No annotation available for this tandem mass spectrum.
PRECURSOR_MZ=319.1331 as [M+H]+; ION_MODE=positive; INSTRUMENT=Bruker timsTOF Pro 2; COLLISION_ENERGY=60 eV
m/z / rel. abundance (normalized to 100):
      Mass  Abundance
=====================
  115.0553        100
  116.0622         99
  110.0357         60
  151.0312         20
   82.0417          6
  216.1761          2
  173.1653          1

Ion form [M+H]+; neutral M computed as 319.1331 - 1.0073 = 318.1258.
A 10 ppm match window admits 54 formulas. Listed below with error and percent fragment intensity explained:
C13H20ClFN4O2 -0.2 ppm, 100%
C12H20FN4O3P +0.4 ppm, 100%
C14H18N6OS -1.4 ppm, 99%
C16H19ClN4O +3.4 ppm, 99%
Both C16H19ClN4O and C13H20ClFN4O2 annotate the same product ions, yet the formula is C16H19ClN4O (+3.4 ppm, RDBE 9).
Fragment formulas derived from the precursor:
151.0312 C9H8Cl+, loss of C7H12N4O
116.0622 C9H8+, loss of C7H12ClN4O
115.0553 C9H7+, loss of C7H13ClN4O
110.0357 C4H4N3O+, loss of C12H16ClN
82.0417 C3H4N3+, loss of C13H16ClNO
Conclusion: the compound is CC(C)n1ccc(NC(=O)NC2CCc3c(Cl)cccc32)n1, formula C16H19ClN4O.
